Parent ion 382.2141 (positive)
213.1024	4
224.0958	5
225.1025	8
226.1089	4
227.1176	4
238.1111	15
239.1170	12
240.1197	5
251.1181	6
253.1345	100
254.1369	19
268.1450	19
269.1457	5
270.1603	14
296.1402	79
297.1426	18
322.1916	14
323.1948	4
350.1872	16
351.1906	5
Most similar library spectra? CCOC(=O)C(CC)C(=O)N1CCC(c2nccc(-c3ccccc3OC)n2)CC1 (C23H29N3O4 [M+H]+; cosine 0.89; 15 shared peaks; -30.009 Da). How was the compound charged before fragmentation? [M+H]+. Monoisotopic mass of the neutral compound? 381.2052. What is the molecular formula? C22H27N3O3. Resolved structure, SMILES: COc1ccc(-c2ccnc(C3CCN(C(=O)C(OC)C4CC4)CC3)n2)cc1. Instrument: Bruker timsTOF Pro 2. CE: 40 eV. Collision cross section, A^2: 194.6.
